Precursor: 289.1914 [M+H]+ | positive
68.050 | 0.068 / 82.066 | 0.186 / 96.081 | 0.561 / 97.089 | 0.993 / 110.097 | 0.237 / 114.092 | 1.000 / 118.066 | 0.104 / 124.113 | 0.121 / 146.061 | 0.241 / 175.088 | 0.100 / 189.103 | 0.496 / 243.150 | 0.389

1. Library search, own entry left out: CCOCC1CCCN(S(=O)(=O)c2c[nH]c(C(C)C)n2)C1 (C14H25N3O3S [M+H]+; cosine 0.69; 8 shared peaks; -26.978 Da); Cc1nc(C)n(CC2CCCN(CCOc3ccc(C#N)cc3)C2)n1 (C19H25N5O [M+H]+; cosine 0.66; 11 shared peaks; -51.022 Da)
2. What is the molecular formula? C17H24N2O2
3. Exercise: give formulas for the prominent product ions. 243.150 C15H19N2O+; 189.103 C11H13N2O+; 114.092 C6H12NO+; 97.089 C6H11N+; 96.081 C6H10N+
4. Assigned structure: CCOCC1CCN(CCOc2cccc(C#N)c2)CC1
5. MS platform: Bruker timsTOF Pro 2
6. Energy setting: 40 eV
7. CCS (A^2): 173.7
